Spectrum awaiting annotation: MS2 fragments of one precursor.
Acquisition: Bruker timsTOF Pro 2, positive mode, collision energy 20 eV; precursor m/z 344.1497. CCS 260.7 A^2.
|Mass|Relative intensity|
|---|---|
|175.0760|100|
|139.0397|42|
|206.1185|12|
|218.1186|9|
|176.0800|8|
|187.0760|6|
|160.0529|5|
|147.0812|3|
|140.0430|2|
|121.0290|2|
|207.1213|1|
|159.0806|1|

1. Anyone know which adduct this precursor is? [M+H]+
2. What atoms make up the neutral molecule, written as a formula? C19H21NO5
3. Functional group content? carboxylic acid; amide; methoxy; benzene ring; furan
4. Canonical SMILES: Cc1oc(CN(C)C(=O)C2CC2c2cccc(OC)c2)cc1C(=O)O
